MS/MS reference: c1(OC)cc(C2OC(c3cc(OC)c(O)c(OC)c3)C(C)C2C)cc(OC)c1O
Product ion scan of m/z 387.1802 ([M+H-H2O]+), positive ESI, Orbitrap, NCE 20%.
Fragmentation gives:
107.0492/2 = C7H7O+
137.0602/4 = C8H9O2+
145.1012/2 = C11H13+
167.0707/68 = C9H11O3+
173.0967/12 = C12H13O+
181.0864/68 = C10H13O3+
195.1021/10 = C11H15O3+
201.0915/100 = C13H13O2+
233.1180/75 = C14H17O3+
387.1813/11 = C22H27O6+
